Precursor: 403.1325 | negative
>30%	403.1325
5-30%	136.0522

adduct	[M-H]-
neutral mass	404.1406
formula	C20H24N2O5S
smiles	COc1ccc(CC(=O)Nc2cc(N3CCCS3(=O)=O)ccc2C)cc1OC
instrument	Orbitrap ID-X
collision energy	20% (normalized)
